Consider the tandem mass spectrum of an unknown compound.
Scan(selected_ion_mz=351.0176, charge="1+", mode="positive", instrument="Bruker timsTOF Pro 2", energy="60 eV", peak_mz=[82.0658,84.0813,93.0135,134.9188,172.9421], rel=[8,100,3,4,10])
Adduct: [M+H]+
Formula: C12H16BrFN2O2S
Smiles: CN(C1CCNCC1)S(=O)(=O)c1ccc(F)cc1Br
Name: 2-bromo-4-fluoro-N-methyl-N-(piperidin-4-yl)benzene-1-sulfonamide
